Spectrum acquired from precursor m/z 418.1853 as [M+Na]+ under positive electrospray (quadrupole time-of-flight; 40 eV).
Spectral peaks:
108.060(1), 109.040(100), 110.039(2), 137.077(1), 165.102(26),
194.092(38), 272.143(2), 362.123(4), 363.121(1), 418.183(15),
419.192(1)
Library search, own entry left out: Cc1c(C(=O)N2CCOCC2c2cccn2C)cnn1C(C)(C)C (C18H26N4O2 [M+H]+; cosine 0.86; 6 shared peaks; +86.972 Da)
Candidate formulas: C20H33Cl2F2N (+0.7 ppm), C21H25N5O3 (+0.9 ppm), C15H26N9O2P (+3.5 ppm), C19H32F3NS2 (+8.2 ppm), C26H25N3O (-9.3 ppm); 62 CHNOPSFCl formulas within 10 ppm
What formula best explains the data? C21H25N5O3
From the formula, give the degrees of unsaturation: 12
Putative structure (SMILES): Cc1cc(C(=O)N2CCOCC2c2noc(-c3ccccc3)n2)nn1C(C)(C)C
